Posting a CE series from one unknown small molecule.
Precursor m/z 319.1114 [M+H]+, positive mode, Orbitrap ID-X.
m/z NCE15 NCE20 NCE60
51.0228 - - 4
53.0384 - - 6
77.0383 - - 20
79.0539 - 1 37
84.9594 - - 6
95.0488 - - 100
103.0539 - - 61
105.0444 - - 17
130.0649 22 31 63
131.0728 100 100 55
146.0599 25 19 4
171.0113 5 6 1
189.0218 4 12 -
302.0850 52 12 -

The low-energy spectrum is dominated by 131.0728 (C9H9N+), the high-energy spectrum by 95.0488 (C6H7O+).
Can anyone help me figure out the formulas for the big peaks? 302.0850 C16H16NO3S+; 131.0728 C9H9N+; 130.0649 C9H8N+; 103.0539 C8H7+; 95.0488 C6H7O+; 79.0539 C6H7+; 77.0383 C6H5+. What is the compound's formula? C16H18N2O3S. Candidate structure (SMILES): N(C1Cc2ccccc2C1N)S(=O)(=O)c1ccccc1OC.
